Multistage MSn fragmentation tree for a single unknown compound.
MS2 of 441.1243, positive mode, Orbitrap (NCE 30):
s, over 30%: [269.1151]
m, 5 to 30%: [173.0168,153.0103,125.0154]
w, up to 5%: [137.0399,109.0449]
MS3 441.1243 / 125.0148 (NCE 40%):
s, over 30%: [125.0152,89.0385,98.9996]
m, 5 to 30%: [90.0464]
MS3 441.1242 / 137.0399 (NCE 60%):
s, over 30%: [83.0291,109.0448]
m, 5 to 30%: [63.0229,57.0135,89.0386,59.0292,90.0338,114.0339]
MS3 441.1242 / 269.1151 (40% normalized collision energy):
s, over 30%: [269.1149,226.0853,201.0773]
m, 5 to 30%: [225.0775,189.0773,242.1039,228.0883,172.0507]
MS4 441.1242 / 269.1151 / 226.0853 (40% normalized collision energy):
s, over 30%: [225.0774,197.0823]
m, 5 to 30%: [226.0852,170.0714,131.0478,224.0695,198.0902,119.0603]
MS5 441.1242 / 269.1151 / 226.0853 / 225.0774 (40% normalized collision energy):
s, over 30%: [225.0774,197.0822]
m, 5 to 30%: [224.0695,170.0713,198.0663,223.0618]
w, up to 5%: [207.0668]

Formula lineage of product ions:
C21H19ClFN6O2+, minus C13H13ClN6O gives C8H6FO+
C21H19ClFN6O2+, minus C8H6ClFO gives C13H13N6O+, minus CH3N2 gives C12H10N4O+, minus H gives C12H9N4O+
Q: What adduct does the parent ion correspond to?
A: [M+H]+
Q: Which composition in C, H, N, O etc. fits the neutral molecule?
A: C21H18ClFN6O2
Q: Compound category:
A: Pyrimidines and pyrimidine derivatives
Q: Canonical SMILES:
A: Cn1nccc1Nc1nccc(-c2ccn(C(CO)c3ccc(Cl)c(F)c3)c(=O)c2)n1
Q: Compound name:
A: Ravoxertinib
